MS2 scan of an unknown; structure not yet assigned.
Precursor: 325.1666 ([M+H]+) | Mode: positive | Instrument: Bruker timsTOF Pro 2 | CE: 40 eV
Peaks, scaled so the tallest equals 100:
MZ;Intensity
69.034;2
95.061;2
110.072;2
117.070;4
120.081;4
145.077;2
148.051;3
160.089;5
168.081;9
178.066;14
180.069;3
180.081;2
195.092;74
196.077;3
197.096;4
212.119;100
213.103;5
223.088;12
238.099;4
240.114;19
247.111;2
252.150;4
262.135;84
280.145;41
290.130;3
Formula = C18H20N4O2
Smiles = Cc1ccccc1C(N)C(=O)Nc1ccc(NC(=O)C2CC2)nc1
